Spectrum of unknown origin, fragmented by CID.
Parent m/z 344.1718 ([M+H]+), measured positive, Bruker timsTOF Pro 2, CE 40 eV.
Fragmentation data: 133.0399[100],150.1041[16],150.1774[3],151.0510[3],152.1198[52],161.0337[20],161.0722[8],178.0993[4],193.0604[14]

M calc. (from [M+H]+): 344.1718 - 1.0073 = 343.1645 Da
Candidates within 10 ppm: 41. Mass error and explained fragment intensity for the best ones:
C17H21N5O3 +0.2 ppm, 99%
C12H22ClN9O +2.7 ppm, 99%
C11H22N9O2P +3.3 ppm, 99%
C15H20F3N5O +7.4 ppm, 98%
C13H25N7S2 +9.4 ppm, 91%
Candidate C17H21N5O3 preferred (+0.2 ppm, RDBE 10); candidates such as C12H22ClN9O achieve the same coverage only with more heteroatom kinds.
What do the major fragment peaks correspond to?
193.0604 C9H9N2O3+, loss of C8H13N3
178.0993 C9H12N3O+, loss of C8H10N2O2
161.0722 C9H9N2O+, loss of C8H13N3O2
161.0337 C8H5N2O2+, loss of C9H17N3O
152.1198 C8H14N3+, loss of C9H8N2O3
150.1041 C8H12N3+, loss of C9H10N2O3
133.0399 C7H5N2O+, loss of C10H17N3O2
Suggested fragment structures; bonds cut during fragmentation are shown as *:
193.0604 *C(=O)Nc1cccc(CC(=O)OC)n1
178.0993 *C(=O)N1CCC(c2c[nH]cn2)CC1
161.0337 *C(=O)Cc1cccc(NC(*)=O)n1
152.1198 *N1CCC(c2c[nH]cn2)CC1
Structure: COC(=O)Cc1cccc(NC(=O)N2CCC(c3c[nH]cn3)CC2)n1 (C17H21N5O3).
